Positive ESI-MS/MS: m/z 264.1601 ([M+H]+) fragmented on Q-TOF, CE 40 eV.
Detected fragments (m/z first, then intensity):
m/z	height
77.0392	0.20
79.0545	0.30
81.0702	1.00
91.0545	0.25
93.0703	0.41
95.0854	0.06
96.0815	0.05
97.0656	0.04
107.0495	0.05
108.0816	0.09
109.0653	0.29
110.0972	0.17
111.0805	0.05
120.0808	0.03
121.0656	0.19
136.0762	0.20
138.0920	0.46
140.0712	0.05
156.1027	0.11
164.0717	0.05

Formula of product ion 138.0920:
C8H12NO+
From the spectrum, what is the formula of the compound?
C15H21NO3
What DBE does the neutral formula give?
6
Structure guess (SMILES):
C12(CCN(C(=O)C3CC=CCC3)CC1)CC2C(=O)O
